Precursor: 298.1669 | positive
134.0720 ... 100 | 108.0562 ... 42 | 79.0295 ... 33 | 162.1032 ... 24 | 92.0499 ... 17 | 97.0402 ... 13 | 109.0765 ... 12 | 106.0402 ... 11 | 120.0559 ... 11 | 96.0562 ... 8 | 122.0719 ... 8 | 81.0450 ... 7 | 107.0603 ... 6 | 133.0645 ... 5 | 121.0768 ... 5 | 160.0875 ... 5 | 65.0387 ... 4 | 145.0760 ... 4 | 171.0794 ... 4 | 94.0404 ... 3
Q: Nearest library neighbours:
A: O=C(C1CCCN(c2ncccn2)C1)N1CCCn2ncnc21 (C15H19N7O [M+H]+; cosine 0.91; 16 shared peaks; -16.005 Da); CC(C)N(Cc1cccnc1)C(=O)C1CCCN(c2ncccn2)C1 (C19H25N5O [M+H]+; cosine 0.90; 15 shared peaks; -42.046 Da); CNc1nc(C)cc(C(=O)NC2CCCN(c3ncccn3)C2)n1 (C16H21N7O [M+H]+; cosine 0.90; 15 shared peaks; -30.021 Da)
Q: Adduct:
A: [M+H]+
Q: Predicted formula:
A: C16H19N5O
Q: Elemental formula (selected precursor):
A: C16H20N5O+
Q: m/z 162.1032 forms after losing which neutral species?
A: C7H8N2O
Q: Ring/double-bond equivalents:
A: 10
Q: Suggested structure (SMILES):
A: c1(C)ccc(NC(=O)C2CCCN(c3ncccn3)C2)nc1
Q: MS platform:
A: Bruker timsTOF Pro 2
Q: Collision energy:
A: 60 eV
Q: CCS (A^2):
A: 167.7
